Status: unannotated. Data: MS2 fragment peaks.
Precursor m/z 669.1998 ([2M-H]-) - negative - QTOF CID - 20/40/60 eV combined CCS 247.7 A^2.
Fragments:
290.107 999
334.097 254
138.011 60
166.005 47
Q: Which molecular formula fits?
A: C16H18ClN3O3
Q: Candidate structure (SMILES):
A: Cc1nn(C)c(C)c1CC(=O)NC(C(=O)O)c1ccc(Cl)cc1
